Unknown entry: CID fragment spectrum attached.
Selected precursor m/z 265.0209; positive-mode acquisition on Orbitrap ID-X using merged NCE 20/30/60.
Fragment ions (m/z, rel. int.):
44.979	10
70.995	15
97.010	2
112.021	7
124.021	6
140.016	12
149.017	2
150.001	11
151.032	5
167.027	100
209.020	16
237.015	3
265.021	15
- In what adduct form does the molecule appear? [M+H]+
- Mass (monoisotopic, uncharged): 264.0140
- Composition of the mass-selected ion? C10H9N4OS2+
- Major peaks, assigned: 167.027 C7H7N2OS+, 151.032 C7H7N2S+, 150.001 C7H4NOS+
- Fragment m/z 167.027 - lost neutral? C3H2N2S
- Identify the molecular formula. C10H8N4OS2
- Putative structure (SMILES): Cc1csc2c(=O)n(Cc3csnn3)cnc12
